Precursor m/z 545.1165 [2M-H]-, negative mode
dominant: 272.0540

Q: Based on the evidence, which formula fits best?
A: C12H10F3NO3
Q: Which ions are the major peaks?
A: 272.0540 C12H9F3NO3-
Q: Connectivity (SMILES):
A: C1C(C(=O)O)CCN1C(=O)c1ccc(F)c(F)c1F
Q: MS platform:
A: Bruker timsTOF Pro 2
Q: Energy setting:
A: 20 eV
Q: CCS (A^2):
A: 212.8
